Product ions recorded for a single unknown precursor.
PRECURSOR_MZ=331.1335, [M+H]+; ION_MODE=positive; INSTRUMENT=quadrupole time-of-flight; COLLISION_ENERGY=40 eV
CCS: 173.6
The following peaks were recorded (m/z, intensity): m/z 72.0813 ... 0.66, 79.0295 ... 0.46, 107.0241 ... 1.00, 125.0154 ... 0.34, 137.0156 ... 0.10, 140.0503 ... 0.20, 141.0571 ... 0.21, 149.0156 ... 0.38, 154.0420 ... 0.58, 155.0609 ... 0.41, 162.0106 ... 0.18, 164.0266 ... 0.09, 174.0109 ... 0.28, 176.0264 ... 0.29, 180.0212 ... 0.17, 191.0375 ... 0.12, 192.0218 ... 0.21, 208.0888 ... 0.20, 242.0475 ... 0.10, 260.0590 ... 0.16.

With [M+H]+ as the ion type, we get M = 331.1335 - 1.0073 = 330.1262.
Neutral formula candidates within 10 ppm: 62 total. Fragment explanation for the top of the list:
C15H18N6OS -0.2 ppm, 81%
C13H20FN4O3P +1.6 ppm, 72%
C17H19ClN4O +4.5 ppm, 100%
C16H19N4O2P +5.0 ppm, 100%
C13H23N4O2PS -5.2 ppm, 78%
The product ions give C17H19ClN4O and C16H19N4O2P the same support; formula: C17H19ClN4O (+4.5 ppm, RDBE 10).
Assign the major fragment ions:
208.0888 C12H15ClN+, loss of C5H5N3O
176.0264 C10H7ClN+, loss of C7H13N3O
154.0420 C8H9ClN+, loss of C9H11N3O
149.0156 C9H6Cl+, loss of C8H14N4O
141.0571 C10H7N+, loss of C7H13ClN3O
125.0154 C7H6Cl+, loss of C10H14N4O; chlorobenzyl
107.0241 C5H3N2O+, loss of C12H17ClN2
79.0295 C4H3N2+, loss of C13H17ClN2O
72.0813 C4H10N+, loss of C13H10ClN3O
Record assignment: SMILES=Cc1nc(C#N)c(NCC(c2ccccc2Cl)N2CCCC2)o1; formula=C17H19ClN4O
Stereo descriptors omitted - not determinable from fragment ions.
